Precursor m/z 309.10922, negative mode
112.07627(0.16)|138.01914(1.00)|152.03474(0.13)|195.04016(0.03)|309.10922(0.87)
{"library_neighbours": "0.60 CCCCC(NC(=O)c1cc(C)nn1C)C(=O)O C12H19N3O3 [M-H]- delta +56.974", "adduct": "[M-H]-", "candidate_formulas": "C14H18N2O6 (0.0 ppm), C9H19ClN6O4 (+2.8 ppm), C13H13F3N6 (+3.6 ppm), C7H15F5N6O2 (-3.8 ppm), C15H19FN2O2S (+4.4 ppm); 21 CHNOPSFCl formulas within 5 ppm", "formula": "C14H18N2O6", "smiles": "CC(C)(CCC(=O)O)NC(=O)COc1ccc([N+](=O)[O-])cc1", "instrument": "Orbitrap ID-X", "collision_energy": "NCE 20%"}
